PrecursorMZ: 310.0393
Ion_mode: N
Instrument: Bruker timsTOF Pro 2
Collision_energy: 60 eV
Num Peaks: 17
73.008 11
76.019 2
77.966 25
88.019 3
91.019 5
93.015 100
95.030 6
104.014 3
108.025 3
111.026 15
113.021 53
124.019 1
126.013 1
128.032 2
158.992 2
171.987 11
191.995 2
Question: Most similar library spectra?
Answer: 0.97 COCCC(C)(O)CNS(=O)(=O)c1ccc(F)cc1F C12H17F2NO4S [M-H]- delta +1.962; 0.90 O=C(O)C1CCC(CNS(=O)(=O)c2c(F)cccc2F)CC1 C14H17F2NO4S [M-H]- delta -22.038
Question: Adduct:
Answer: [M-H]-
Question: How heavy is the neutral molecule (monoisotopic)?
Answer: 311.0461
Question: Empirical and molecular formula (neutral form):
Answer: C11H15F2NO3S2
Question: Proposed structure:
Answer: O=S(=O)(NCC(C)(O)CSC)c1ccc(F)cc1F
